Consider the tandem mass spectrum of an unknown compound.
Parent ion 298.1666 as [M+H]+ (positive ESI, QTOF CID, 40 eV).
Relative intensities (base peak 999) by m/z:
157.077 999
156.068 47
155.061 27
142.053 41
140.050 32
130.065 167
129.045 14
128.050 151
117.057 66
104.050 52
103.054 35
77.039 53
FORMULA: C16H19N5O
SMILES: CC(C)Cc1nnc(NCc2cnn(-c3ccccc3)c2)o1
